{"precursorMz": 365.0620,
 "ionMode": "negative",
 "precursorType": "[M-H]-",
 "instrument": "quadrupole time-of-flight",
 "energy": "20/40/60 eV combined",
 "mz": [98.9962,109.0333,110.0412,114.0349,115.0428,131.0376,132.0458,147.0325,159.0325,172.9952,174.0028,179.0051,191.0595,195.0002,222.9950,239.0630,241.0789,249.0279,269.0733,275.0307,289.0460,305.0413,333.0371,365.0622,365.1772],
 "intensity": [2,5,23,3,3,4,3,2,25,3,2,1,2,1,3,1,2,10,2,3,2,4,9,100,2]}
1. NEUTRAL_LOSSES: CH4O (methanol) to 333.0371
2. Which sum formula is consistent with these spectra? C16H15FN2O5S
3. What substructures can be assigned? ester; amide; methoxy; aniline nitrogen; sulfonamide; benzene ring; aryl fluoride
4. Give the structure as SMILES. O=C(NCC(=O)OC)c1cccc(S(=O)(=O)Nc2ccc(F)cc2)c1
